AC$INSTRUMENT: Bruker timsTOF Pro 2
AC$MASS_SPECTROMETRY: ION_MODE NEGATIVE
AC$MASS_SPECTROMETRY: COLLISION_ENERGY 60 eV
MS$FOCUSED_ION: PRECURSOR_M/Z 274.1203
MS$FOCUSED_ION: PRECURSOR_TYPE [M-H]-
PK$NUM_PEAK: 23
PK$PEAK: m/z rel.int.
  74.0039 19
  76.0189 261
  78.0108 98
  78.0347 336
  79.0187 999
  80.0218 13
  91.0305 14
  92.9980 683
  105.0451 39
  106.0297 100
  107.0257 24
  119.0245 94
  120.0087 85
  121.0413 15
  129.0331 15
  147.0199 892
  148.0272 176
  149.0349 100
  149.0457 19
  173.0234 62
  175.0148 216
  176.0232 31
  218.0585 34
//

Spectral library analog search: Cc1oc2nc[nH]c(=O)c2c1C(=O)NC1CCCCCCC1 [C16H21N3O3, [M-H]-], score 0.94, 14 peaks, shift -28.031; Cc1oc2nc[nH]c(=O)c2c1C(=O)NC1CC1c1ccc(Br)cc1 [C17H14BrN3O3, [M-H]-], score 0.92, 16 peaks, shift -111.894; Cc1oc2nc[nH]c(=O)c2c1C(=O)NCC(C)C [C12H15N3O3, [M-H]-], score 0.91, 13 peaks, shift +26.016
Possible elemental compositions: C6H19ClFN7O2 (+1.1 ppm), C14H17N3O3 (+2.1 ppm), C12H14FN7 (-6.9 ppm); 16 CHNOPSFCl formulas within 10 ppm
Chemical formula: C14H17N3O3
Assign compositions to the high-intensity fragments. 175.0148 C8H3N2O3-; 149.0349 C7H5N2O2-; 147.0199 C7H3N2O2-; 79.0187 C5H3O-; 78.0347 C5H4N-
Any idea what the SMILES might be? Cc1oc2nc[nH]c(=O)c2c1C(=O)NC(C)CC1CC1
Known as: N-(1-cyclopropylpropan-2-yl)-6-methyl-4-oxo-3H,4H-furo[2,3-d]pyrimidine-5-carboxamide
